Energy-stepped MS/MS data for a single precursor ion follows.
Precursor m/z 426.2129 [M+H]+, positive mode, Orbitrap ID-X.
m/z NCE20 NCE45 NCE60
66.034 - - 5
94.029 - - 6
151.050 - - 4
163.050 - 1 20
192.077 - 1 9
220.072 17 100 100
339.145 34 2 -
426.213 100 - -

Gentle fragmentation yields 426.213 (C22H28N5O4+) as the main ion, while stronger fragmentation makes 220.072 (C10H10N3O3+) the main ion.
1. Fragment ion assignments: 339.145 C18H19N4O3+, 220.072 C10H10N3O3+, 163.050 C8H7N2O2+
2. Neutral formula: C22H27N5O4
3. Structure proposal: Cn1c(=O)c2cc(C(=O)Nc3ccc(CCN4CCOCC4)cc3)n(C)c2n(C)c1=O
